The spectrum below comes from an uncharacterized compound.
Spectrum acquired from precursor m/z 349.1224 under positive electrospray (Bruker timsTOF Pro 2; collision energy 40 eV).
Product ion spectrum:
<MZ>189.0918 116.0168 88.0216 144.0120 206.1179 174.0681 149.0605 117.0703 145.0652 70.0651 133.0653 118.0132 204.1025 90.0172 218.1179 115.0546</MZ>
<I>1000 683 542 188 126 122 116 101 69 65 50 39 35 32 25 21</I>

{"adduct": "[M+H]+", "neutral_mass": "348.1144", "precursor_ion": "C17H21N2O4S+", "fragments": "206.1179 C12H16NO2+, 189.0918 C12H13O2+, 174.0681 C11H10O2+, 149.0605 C9H9O2+, 144.0120 C5H6NO2S+, 117.0703 C9H9+, 116.0168 C4H6NOS+, 88.0216 C3H6NS+", "diagnostic_ions": "70.0651 = pyrrolinium (proline/pyrrolidine immonium)", "formula": "C17H20N2O4S", "rdbe": "9", "groups": "amide, lactam, thioether, benzene ring, pyrrolidine", "smiles": "O=C1CSCN1CC(=O)N1CCCC1c1cccc2c1OCCO2"}
